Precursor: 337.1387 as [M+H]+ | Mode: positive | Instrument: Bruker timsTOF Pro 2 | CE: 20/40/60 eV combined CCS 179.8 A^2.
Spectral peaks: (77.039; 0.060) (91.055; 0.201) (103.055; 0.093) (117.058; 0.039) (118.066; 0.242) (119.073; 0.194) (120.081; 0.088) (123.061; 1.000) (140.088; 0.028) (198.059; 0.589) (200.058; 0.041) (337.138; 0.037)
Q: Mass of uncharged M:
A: 336.1308
Q: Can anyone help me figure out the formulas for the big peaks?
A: 198.059 C9H12NO2S+, 123.061 C8H8F+, 118.066 C8H8N+
Q: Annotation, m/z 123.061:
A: C8H8F+
Q: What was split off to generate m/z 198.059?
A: C8H10FN
Q: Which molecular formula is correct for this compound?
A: C17H21FN2O2S
Q: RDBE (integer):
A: 8
Q: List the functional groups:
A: secondary amine, aniline nitrogen, sulfonamide, benzene ring, aryl fluoride
Q: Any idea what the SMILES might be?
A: Cc1cc(F)ccc1CNC(C)c1cccc(NS(C)(=O)=O)c1
Q: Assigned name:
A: N-[3-(1-{[(4-fluoro-2-methylphenyl)methyl]amino}ethyl)phenyl]methanesulfonamide
